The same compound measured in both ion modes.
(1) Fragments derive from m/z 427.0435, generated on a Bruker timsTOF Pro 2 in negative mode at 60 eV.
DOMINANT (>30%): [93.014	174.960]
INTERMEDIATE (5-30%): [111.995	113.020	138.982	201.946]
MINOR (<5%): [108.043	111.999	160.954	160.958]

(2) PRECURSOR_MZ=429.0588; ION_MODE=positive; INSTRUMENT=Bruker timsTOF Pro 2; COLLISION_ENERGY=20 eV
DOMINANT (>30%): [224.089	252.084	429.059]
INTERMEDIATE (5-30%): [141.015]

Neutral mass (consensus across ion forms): 428.0508 from 427.0435 as [M-H]-, 428.0515 from 429.0588 as [M+H]+
Formula	C19H16Cl2F2N2O3
Fragments	from the [M+H]+ precursor, 252.084 C13H12F2NO2+, 224.089 C12H12F2NO+, 141.015 C7H3F2O+
Smiles	O=C(Nc1cc(Cl)c(O)c(Cl)c1)C1CCN(C(=O)c2ccc(F)cc2F)CC1
